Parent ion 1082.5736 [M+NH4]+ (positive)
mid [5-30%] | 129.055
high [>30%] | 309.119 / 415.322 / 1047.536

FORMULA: C51H84O23
CLASS: Steroidal glycosides
NP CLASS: Terpenoids; Steroids; Furostane steroids
SMILES: CC(CCC1(O)OC2CC3C4CC=C5CC(OC6OC(CO)C(OC7OC(CO)C(O)C(O)C7O)C(O)C6OC6OC(C)C(O)C(O)C6O)CCC5(C)C4CCC3(C)C2C1C)COC1OC(CO)C(O)C(O)C1O
NAME: Protodeltonin
REPORTED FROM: Balanites aegyptiaca, Trigonella foenum-graecum, Dioscorea sinoparviflora, Dioscorea saxatilis and 4 more
INSTRUMENT: Orbitrap ID-X
COLLISION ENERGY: NCE 15%
